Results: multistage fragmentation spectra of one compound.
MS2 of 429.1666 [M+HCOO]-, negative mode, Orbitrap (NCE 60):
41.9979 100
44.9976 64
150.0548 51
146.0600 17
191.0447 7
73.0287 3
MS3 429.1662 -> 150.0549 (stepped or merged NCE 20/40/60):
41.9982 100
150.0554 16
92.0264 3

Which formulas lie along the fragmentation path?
C22H25N2O7- -(C14H17NO5)-> C8H8NO2-
{"formula": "C21H24N2O5", "smiles": "c1ccc(CC(NC(=O)c2ccc(OC)cc2)C(=O)NCCC(=O)OC)cc1"}
